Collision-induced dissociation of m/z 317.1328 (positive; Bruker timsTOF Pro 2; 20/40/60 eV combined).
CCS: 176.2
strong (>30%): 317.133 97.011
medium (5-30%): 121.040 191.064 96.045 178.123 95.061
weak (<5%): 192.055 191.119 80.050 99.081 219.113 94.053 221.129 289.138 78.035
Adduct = [M+H]+
Precursor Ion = C17H21N2O2S+
Fragments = 219.113 C12H15N2O2+, 191.119 C11H15N2O+, 191.064 C10H11N2S+, 121.040 C6H5N2O+, 99.081 C6H11O+, 97.011 C5H5S+, 95.061 C5H7N2+, 80.050 C5H6N+
Formula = C17H20N2O2S
Rdbe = 9
Smiles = CC1CC(C)C(C(=O)N(Cc2ccsc2)c2cccnc2)O1
